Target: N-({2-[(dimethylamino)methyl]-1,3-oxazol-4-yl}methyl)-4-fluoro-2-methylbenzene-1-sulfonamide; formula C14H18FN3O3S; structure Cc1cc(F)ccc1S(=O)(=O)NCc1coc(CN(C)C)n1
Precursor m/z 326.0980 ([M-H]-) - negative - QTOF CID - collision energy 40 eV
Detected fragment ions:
Mz = 109.046 I = 100 assignment = C7H6F-
Mz = 125.072 I = 3 assignment = C6H9N2O-
Mz = 173.009 I = 78 assignment = C7H6FO2S-
Mz = 188.019 I = 20 assignment = C7H7FNO2S-
